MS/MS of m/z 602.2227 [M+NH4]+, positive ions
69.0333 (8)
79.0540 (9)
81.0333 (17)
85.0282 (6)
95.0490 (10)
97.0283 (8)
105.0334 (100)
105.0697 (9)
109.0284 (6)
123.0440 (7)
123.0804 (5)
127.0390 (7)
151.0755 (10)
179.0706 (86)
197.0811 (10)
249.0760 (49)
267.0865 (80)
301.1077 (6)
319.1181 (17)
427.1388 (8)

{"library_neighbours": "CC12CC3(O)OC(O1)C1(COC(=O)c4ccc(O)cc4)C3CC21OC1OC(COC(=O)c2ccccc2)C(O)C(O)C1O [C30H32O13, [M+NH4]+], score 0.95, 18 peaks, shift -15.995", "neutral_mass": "584.1894", "candidate_formulas": "C30H32O12 (-0.9 ppm), C26H31ClF6N2O4 (+2.1 ppm), C29H31Cl2FN6O2 (+3.3 ppm); 368 CHNOPSFCl formulas within 5 ppm", "formula": "C30H32O12", "precursor_ion": "C30H36NO12+", "diagnostic_ions": "105.0334 = benzoyl", "rdbe": "15", "np_class": "Terpenoids / Monoterpenoids / Pinane monoterpenoids", "name": "Benzoylpaeoniflorin", "smiles": "CC12CC3(O)OC(O1)C1(COC(=O)c4ccccc4)C3CC21OC1OC(COC(=O)c2ccccc2)C(O)C(O)C1O", "main_genus": "Paeonia", "instrument": "Orbitrap ID-X", "collision_energy": "NCE 15/20/60 merged"}
